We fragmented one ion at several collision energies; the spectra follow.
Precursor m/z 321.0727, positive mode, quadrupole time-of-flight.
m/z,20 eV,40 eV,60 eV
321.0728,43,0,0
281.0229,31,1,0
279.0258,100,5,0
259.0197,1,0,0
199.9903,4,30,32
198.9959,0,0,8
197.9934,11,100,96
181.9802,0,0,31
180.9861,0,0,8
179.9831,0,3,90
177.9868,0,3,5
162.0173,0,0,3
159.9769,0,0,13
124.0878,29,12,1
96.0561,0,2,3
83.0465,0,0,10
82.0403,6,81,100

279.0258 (C9H7ClF3N4O+) is most intense at low collision energy but is overtaken by 82.0403 (C3H4N3+) at high collision energy.
State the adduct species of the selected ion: [M+H]+. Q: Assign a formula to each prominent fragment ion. 279.0258 C9H7ClF3N4O+; 197.9934 C6H4ClF3NO+; 179.9831 C6H2ClF3N+; 82.0403 C3H4N3+. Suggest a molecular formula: C12H12ClF3N4O. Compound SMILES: c1(=O)c(Cl)cc(C(F)(F)F)cn1Cc1ncnn1C(C)C. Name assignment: 3-chloro-1-{[1-(propan-2-yl)-1H-1,2,4-triazol-5-yl]methyl}-5-(trifluoromethyl)-1,2-dihydropyridin-2-one.
